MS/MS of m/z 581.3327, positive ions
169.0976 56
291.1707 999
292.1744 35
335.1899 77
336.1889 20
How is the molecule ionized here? [2M+H]+
Deduce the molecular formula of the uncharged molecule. C16H22N2O3
Fragment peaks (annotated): 291.1707 C16H23N2O3+; 169.0976 C8H13N2O2+
Suggested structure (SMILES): Cc1cc(C)cc(OCCNC(=O)C2CC(=O)N(C)C2)c1
MS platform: Bruker timsTOF Pro 2
Which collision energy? 20 eV
CCS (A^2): 235.8
